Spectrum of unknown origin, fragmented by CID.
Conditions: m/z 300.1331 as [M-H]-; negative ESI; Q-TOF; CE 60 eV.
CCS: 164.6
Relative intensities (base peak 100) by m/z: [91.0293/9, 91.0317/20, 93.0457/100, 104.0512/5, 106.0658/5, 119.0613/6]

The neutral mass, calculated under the [M-H]- assumption, is 300.1331 + 1.0073 = 301.1404 Da.
Accurate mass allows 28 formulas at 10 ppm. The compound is C14H18F3N3O (+0.6 ppm, 6 rings plus double bonds).
Subformula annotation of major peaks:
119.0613 C7H7N2-, loss of C7H10F3NO
93.0457 C5H5N2-, loss of C9H12F3NO
91.0293 C5H3N2-, loss of C9H14F3NO
Cleaved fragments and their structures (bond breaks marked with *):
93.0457 *Nc1ncccc1*
91.0293 *Nc1ncccc1*
The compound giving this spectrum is N-methyl-2-{[3-(trifluoromethyl)cyclohexyl]amino}pyridine-3-carboxamide, C14H18F3N3O, SMILES CNC(=O)c1cccnc1NC1CCCC(C(F)(F)F)C1.
